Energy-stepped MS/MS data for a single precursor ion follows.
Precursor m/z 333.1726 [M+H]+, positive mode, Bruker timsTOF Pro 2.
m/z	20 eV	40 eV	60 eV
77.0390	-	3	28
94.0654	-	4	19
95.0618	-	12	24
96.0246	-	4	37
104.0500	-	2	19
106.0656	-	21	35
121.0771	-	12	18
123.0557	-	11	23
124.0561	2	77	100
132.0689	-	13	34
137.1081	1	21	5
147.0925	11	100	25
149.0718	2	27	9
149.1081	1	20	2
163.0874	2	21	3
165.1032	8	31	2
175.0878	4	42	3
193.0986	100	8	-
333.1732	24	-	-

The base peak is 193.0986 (C10H13N2O2+) when the collision energy is low and 124.0561 (C7H7FN+) when it is high.
{"formula": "C17H21FN4O2", "smiles": "CC(NC(=O)c1cn(C)nc1C1CCOCC1)c1cncc(F)c1", "name": "N-[(1S)-1-(5-fluoropyridin-3-yl)ethyl]-1-methyl-3-(oxan-4-yl)-1H-pyrazole-4-carboxamide"}
